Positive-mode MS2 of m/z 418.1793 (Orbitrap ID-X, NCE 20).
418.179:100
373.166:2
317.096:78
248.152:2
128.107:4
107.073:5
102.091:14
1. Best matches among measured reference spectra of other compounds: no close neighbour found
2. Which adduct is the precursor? [M+H]+
3. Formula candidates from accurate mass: C21H27N3O4S (-0.5 ppm), C20H30F2NO2PS (+4.1 ppm), C13H26ClF2N7O4 (+4.2 ppm), C20H32ClNO4S (-4.9 ppm); 68 CHNOPSFCl formulas within 5 ppm
4. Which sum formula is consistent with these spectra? C21H27N3O4S
5. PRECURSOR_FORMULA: C21H28N3O4S+
6. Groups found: amide, tertiary amine, aniline nitrogen, sulfonamide, benzene ring, morpholine
7. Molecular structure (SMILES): CC1CN(CCNC(=O)c2cccc(S(=O)(=O)N(C)c3ccccc3)c2)CCO1
